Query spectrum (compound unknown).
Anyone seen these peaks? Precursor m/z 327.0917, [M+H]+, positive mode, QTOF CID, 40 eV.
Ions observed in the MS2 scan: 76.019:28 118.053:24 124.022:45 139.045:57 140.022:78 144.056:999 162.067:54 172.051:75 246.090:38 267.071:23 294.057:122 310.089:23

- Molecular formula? C16H14N4O2S
- Which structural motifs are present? amide; benzene ring; pyridine; pyrazole
- Which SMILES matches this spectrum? CS(=O)c1ccc(NC(=O)c2cc(-n3cccn3)ccn2)cc1
